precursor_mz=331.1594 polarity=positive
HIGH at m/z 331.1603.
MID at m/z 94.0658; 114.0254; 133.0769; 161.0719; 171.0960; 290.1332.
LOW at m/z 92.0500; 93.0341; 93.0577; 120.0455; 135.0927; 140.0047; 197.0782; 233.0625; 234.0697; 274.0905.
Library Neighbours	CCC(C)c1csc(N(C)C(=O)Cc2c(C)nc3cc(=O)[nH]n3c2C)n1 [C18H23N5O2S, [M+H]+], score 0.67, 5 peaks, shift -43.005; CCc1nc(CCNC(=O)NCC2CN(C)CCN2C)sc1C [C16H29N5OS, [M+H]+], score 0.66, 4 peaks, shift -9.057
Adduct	[M+H]+
Candidate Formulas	C14H23FN4O2S (-1.4 ppm), C17H22N4OS (+2.1 ppm), C15H29Cl2FO2 (-2.2 ppm); 45 CHNOPSFCl formulas within 10 ppm
Formula	C17H22N4OS
Precursor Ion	C17H23N4OS+
Name	4-cyclopropyl-N-[4-(2,2-dimethylpropyl)-1,3-thiazol-2-yl]-2-methylpyrimidine-5-carboxamide
Smiles	Cc1ncc(C(=O)Nc2nc(CC(C)(C)C)cs2)c(C2CC2)n1
Instrument	Bruker timsTOF Pro 2
Collision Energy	20/40/60 eV combined
Ccs	188.4
